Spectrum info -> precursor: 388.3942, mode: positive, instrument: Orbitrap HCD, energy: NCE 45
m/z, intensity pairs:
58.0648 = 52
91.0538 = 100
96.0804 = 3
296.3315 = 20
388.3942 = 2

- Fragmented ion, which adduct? [M]+
- Molecular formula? C27H50N+
- Main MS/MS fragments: 296.3315 C20H42N+; 91.0538 C7H7+; 58.0648 C3H8N+
- Characteristic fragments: 91.0538 = benzyl/tropylium, 58.0648 = dimethyliminium
- What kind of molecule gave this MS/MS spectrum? Benzenoids > Benzene and substituted derivatives > Phenylmethylamines
- Which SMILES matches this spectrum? CCCCCCCCCCCCCCCCCC[N+](C)(C)Cc1ccccc1
- Assigned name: N-Benzyldimethylstearyl ammonium
